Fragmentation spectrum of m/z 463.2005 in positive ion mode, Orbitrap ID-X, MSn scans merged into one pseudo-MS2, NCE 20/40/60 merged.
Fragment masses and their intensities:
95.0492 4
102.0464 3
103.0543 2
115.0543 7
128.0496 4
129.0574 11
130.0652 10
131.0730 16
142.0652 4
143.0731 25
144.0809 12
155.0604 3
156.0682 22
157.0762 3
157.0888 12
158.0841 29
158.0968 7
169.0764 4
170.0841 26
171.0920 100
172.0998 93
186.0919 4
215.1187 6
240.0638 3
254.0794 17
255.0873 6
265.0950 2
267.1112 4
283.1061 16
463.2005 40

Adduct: [M+H]+
Mass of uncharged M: 462.1930
Which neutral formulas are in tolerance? C25H26F4N2O2 (+0.4 ppm), C17H30F4N4O4S (+1.8 ppm), C15H30N10O3S2 (-2.5 ppm), C24H40Cl2S2 (-3.5 ppm), C12H25F3N10O6 (+4.7 ppm); 112 CHNOPSFCl formulas within 5 ppm
Molecular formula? C25H26F4N2O2
Product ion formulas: 172.0998 C11H12N2+; 171.0920 C11H11N2+; 170.0841 C11H10N2+; 158.0841 C10H10N2+; 156.0682 C10H8N2+; 144.0809 C10H10N+; 143.0731 C10H9N+; 129.0574 C9H7N+
Is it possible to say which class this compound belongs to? Aminoquinolines and derivatives
What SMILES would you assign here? Cc1ccc2c(NCC(O)(CC(C)(C)c3cc(F)cc4c3OCC4)C(F)(F)F)cccc2n1
Give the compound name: Mapracorat
